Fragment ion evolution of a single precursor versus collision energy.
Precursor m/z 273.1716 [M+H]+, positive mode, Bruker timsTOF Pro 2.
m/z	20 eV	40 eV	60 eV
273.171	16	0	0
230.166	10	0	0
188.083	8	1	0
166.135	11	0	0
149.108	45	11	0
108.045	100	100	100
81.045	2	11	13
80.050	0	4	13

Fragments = 166.135 C9H16N3+; 149.108 C9H13N2+; 108.045 C6H6NO+; 81.045 C4H5N2+; 80.050 C5H6N+
Formula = C15H20N4O
Smiles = Cc1[nH]ccc1C(=O)NCc1ccn(C2CCCC2)n1
